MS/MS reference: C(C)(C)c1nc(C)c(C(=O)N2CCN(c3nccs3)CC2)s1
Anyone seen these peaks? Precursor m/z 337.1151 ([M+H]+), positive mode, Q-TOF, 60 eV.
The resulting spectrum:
Mz 140.054, rel 999, id C7H10NS+
Mz 70.996, rel 312
Mz 98.007, rel 220, id C4H4NS+
Mz 168.049, rel 172, id C8H10NOS+
Mz 96.081, rel 86
Mz 127.034, rel 22
Collision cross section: 181.9
